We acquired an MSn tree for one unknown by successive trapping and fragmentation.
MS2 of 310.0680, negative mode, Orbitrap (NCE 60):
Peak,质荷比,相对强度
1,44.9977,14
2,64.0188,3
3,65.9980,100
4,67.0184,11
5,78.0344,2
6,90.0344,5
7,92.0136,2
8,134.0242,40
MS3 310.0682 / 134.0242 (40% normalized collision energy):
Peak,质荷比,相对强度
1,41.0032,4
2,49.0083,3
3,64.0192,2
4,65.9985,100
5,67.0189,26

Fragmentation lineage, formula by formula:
C12H12N3O7-, minus C5H8N2O5 gives C7H4NO2-
1. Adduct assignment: [M+HCOO]-
2. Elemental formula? C11H11N3O5
3. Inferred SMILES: NC(=O)C(O)CNC(=O)c1cc(-c2ccco2)on1
